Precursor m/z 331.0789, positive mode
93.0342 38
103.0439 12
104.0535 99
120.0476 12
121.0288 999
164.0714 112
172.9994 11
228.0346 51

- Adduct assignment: [M+H]+
- Molecular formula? C13H18N2O4S2
- Formula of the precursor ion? C13H19N2O4S2+
- SMILES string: O=C(NCCS(=O)(=O)N1CCSCC1)c1ccccc1O
- Which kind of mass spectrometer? Bruker timsTOF Pro 2
- Energy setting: 40 eV
- CCS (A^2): 175.3
